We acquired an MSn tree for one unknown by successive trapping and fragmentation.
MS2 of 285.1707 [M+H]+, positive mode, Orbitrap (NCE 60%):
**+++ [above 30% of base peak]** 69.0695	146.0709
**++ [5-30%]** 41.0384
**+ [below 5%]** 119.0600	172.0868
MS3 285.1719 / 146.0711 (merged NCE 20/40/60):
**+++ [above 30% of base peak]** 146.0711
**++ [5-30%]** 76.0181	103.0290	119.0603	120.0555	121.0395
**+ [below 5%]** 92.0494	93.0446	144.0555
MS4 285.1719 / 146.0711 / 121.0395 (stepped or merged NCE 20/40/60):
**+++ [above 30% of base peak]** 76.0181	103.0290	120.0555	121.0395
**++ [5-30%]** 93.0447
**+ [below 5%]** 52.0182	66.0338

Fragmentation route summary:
C16H21N4O+, minus C8H13NO gives C8H8N3+
{"formula": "C16H20N4O", "smiles": "N#Cc1cccc(N2CCN(C(=O)C3CCCC3)CC2)n1", "name": "6-(4-cyclopentanecarbonylpiperazin-1-yl)pyridine-2-carbonitrile"}
